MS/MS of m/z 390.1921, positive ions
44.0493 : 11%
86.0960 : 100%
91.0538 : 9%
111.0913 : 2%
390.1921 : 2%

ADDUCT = [M+H]+
FORMULA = C22H23N5O2
GROUPS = primary amine, benzene ring
SMILES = CC(C)CC(N)c1noc(-c2nn(Cc3ccccc3)c(=O)c3ccccc23)n1
NAME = 4-[3-(1-amino-3-methylbutyl)-1,2,4-oxadiazol-5-yl]-2-benzyl-1,2-dihydrophthalazin-1-one
INSTRUMENT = Orbitrap ID-X
COLLISION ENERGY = NCE 15/20/60 merged
